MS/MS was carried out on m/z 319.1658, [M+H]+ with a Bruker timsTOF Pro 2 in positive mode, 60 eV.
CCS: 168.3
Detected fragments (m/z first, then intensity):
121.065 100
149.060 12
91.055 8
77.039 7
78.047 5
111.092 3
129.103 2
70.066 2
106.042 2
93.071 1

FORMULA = C17H22N2O4
SMILES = COc1ccc2c(c1)OCC2CC(=O)N(C)C1CCN(C)C1=O
NAME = 2-(6-methoxy-2,3-dihydro-1-benzofuran-3-yl)-N-methyl-N-(1-methyl-2-oxopyrrolidin-3-yl)acetamide
